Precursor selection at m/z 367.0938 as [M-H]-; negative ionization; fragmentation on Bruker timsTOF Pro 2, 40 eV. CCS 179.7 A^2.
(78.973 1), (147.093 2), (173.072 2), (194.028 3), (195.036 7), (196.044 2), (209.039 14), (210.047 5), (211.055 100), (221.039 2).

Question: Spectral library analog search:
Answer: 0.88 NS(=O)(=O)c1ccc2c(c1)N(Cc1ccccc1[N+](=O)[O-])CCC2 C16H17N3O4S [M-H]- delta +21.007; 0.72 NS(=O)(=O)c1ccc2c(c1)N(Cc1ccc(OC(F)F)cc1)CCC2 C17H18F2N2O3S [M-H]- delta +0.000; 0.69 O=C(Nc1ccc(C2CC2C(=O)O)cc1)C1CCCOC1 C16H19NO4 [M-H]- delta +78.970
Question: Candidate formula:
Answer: C17H18F2N2O3S
Question: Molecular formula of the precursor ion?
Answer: C17H17F2N2O3S-
Question: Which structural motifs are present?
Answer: aniline nitrogen, sulfonamide, benzene ring
Question: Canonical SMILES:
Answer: c1c(S(N)(=O)=O)ccc2c1N(Cc1ccccc1OC(F)F)CCC2
